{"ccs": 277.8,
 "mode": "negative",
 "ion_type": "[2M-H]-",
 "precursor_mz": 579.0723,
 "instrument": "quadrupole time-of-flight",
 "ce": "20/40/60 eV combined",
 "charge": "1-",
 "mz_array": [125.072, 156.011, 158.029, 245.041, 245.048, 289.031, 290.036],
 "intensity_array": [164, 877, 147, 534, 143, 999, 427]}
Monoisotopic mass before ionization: 290.0395. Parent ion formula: C20H27N4O8S4-. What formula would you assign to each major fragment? 289.031 C10H13N2O4S2-; 158.029 C6H8NO2S-. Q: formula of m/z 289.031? C10H13N2O4S2-. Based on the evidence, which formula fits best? C10H14N2O4S2. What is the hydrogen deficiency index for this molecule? 5. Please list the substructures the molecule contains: carboxylic acid; sulfonamide; thiazole. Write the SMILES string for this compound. Cc1sc(CCNS(=O)(=O)C2CC2)nc1C(=O)O.
